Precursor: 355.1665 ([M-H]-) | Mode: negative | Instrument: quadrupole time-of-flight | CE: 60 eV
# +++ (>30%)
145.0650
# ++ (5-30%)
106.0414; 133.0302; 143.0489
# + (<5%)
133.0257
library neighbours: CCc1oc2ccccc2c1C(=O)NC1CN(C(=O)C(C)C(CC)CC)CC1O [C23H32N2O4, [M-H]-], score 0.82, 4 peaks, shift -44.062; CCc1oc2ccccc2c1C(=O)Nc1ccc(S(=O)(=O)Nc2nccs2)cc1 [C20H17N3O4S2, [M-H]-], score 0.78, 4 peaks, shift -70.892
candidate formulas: C20H24N2O4 (+0.5 ppm), C14H30Cl2N4O2 (-2.3 ppm), C10H25FN8O3S (-4.7 ppm), C20H27ClF2O (+5.4 ppm), C11H23F3N8S (+5.4 ppm); 59 CHNOPSFCl formulas within 10 ppm
formula: C20H24N2O4
fragments: 145.0650 C10H9O-; 143.0489 C10H7O-; 106.0414 C7H6O-
smiles: CCc1oc2ccccc2c1C(=O)N1CC2COCCC2(C(=O)NC)C1
